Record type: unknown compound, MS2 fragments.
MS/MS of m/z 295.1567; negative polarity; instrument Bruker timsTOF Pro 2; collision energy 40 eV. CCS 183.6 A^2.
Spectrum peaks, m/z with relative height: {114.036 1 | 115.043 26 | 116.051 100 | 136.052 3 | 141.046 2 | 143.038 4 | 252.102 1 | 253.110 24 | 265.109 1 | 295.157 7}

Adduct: [M-H]-
Precursor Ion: C17H19N4O-
Formula: C17H20N4O
Smiles: Cc1nn(C(C)C)c(C)c1NC(=O)c1ccc2[nH]ccc2c1
